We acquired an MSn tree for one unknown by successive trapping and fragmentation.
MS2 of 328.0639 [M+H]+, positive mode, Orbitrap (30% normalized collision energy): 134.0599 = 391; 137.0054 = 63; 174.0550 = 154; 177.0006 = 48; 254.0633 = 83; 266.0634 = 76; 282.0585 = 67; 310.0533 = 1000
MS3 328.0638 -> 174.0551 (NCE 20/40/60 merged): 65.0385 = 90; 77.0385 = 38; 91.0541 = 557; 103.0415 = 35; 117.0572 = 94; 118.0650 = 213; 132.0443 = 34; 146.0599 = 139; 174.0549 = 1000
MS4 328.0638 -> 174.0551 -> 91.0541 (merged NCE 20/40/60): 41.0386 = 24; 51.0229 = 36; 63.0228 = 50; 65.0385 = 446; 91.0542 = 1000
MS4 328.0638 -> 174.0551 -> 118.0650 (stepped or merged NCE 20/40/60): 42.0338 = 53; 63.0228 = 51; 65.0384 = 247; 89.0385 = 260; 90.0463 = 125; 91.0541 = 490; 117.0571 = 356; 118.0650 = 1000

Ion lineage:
C17H14NO4S+ -(C7H6O2S)-> C10H8NO2+ -(C2O2)-> C8H8N+
{"formula": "C17H13NO4S", "name": "2-[(1,2-Dihydro-4-hydroxy-1-methyl-2-oxo-3-quinolinyl)thio]benzoic acid", "smiles": "Cn1c(=O)c(Sc2ccccc2C(=O)O)c(O)c2ccccc21"}
